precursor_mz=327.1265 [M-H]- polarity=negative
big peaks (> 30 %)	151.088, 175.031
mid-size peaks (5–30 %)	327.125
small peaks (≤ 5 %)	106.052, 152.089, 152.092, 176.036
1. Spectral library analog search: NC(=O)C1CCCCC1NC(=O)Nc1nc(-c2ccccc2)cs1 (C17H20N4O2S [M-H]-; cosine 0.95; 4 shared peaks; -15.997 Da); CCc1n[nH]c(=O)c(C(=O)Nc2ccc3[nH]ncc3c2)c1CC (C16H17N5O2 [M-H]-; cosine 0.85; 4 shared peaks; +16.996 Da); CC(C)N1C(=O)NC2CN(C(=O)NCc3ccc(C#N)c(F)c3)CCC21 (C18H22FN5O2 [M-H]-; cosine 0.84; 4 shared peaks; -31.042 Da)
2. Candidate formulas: C9H19ClF2N8O (-0.2 ppm), C17H17FN4O2 (+0.7 ppm), C17H26ClO2P (-6.5 ppm), C10H22FN4O5P (+7.9 ppm); 50 CHNOPSFCl formulas within 10 ppm
3. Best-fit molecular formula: C17H17FN4O2
4. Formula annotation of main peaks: 175.031 C9H4FN2O-, 151.088 C8H11N2O-
5. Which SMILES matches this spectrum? N#Cc1ccc(CNC(=O)C2CCCOC2c2cn[nH]c2)cc1F
6. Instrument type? Bruker timsTOF Pro 2
7. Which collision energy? 20 eV
8. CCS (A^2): 184.0
